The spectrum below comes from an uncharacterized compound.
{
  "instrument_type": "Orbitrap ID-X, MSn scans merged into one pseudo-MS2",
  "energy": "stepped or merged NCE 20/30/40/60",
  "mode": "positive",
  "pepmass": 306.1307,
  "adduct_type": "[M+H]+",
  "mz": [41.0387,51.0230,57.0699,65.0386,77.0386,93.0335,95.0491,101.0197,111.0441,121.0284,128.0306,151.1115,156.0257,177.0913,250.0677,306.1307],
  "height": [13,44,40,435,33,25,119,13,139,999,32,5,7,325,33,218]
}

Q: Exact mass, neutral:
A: 305.1227
Q: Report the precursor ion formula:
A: C17H18F2NO2+
Q: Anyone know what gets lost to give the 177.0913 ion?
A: C6H5F2N
Q: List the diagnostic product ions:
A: 77.0386 = phenyl; 57.0699 = butyl cation
Q: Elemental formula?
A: C17H17F2NO2
Q: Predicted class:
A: Benzenoids > Benzene and substituted derivatives > Anilides
Q: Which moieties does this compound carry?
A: amide, benzene ring, aryl fluoride
Q: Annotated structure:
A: CCCCOc1ccc(C(=O)Nc2ccc(F)cc2F)cc1
